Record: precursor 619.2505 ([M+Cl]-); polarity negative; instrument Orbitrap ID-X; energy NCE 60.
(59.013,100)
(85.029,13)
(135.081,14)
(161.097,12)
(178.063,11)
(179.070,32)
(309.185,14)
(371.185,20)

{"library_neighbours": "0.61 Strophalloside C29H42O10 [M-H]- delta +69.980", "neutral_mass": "584.2833", "candidate_formulas": "C20H47Cl2FN8O4S (+1.5 ppm), C19H41N10O9P (+2.6 ppm), C26H46F6O3S2 (+3.2 ppm), C29H44O12 (-3.7 ppm), C23H45ClF4N4O4S (+4.2 ppm); 226 CHNOPSFCl formulas within 5 ppm", "formula": "C29H44O12", "fragments": "179.070 C10H11O3-; 161.097 C11H13O-; 135.081 C9H11O-; 85.029 C4H5O2-; 59.013 C2H3O2-", "np_class": "Terpenoids > Steroids > Cardenolides", "smiles": "CC1OC(OC2CC(O)C3(CO)C4C(O)CC5(C)C(C6=CC(=O)OC6)CCC5(O)C4CCC3(O)C2)C(O)C(O)C1O", "name": "ouabain"}
